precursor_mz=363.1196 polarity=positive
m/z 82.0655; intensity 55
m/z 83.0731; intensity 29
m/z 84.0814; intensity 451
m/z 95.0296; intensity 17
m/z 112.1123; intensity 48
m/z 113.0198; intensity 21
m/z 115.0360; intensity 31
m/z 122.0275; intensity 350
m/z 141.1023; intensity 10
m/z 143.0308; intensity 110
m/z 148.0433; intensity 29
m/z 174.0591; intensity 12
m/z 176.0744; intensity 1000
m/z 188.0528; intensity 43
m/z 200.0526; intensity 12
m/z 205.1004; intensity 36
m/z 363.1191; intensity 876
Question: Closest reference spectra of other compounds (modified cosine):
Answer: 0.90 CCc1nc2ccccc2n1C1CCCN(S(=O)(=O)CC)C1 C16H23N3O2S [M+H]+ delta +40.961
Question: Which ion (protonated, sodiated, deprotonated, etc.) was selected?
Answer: [M+H]+
Question: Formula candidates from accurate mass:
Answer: C18H19F5S (-1.2 ppm), C13H14F4N6O2 (+2.4 ppm), C15H20F2N2O4S (+3.1 ppm), C10H23N2O10P (+9.1 ppm); 118 CHNOPSFCl formulas within 10 ppm
Question: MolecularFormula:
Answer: C15H20F2N2O4S
Question: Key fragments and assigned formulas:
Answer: 176.0744 C7H14NO2S+, 143.0308 C7H5F2O+, 122.0275 C3H8NO2S+, 84.0814 C5H10N+, 82.0655 C5H8N+
Question: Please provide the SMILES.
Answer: CCS(=O)(=O)N1CCC(NC(=O)COc2ccc(F)cc2F)CC1
Question: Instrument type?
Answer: Bruker timsTOF Pro 2
Question: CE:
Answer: 20/40/60 eV combined
Question: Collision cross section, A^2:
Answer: 178.5
